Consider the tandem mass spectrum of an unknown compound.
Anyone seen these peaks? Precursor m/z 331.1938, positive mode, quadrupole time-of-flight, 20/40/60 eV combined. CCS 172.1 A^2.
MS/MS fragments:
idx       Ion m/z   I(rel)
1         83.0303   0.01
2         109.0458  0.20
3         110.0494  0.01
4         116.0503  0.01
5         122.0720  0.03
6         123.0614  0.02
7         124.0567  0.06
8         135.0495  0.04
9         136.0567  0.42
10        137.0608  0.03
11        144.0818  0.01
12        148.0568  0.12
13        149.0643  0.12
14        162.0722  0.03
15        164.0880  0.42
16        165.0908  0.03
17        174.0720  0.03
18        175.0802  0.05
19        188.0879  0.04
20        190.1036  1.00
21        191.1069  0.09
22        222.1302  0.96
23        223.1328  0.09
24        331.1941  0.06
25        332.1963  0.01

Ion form [M+H]+; neutral M computed as 331.1938 - 1.0073 = 330.1865.
With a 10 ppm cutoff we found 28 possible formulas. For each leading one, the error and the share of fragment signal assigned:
C17H30O4S +0.1 ppm, 88%
C18H23FN4O +2.8 ppm, 96%
C8H21F3N10O +4.0 ppm, 76%
C11H20F2N10 +7.5 ppm, 92%
Best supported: C18H23FN4O, mass error +2.8 ppm, RDBE 9.
My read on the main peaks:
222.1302 C13H17FNO+, loss of C5H7N3
190.1036 C12H13FN+, loss of C6H11N3O
175.0802 C11H10FN+, loss of C7H14N3O
164.0880 C10H11FN+, loss of C8H13N3O
149.0643 C9H8FN+, loss of C9H16N3O
148.0568 C9H7FN+, loss of C9H17N3O
136.0567 C8H7FN+, loss of C10H17N3O
124.0567 C7H7FN+, loss of C11H17N3O
109.0458 C7H6F+, loss of C11H18N4O; fluorobenzyl
Fragment-to-structure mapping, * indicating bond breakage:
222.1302 *Cc1cc(F)ccc1N1CCC(OC)CC1
190.1036 *Cc1cc(F)ccc1N1CCC(*)CC1
175.0802 *c1cc(F)ccc1N1CCC(*)CC1
136.0567 *c1ccc(F)cc1CN(*)C
The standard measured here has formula C18H23FN4O and structure COC1CCN(c2ccc(F)cc2CN(C)c2ncccn2)CC1.
